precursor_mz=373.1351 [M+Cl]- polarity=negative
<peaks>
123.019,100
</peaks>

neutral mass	338.1664
candidate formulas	C20H22F4 (-0.2 ppm), C17H26N2O3S (-2.1 ppm), C17H23F5O (-3.6 ppm); 22 CHNOPSFCl formulas within 5 ppm
formula	C17H26N2O3S
smiles	CCC(NC(=O)C1CCCN(S(C)(=O)=O)C1)c1ccc(C)cc1
instrument	Orbitrap ID-X
collision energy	NCE 20%
